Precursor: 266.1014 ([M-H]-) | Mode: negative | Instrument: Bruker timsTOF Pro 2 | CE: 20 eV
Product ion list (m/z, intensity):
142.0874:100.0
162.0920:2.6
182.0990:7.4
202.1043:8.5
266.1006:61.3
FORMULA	C11H16F3NO3
FRAGMENTS	202.1043 C10H14F2NO-, 182.0990 C10H13FNO-, 142.0874 C7H12NO2-
GROUPS	carboxylic acid, amide, piperidine, trifluoromethyl
SMILES	CC1(C(=O)O)CCCN(C(=O)CCC(F)(F)F)C1
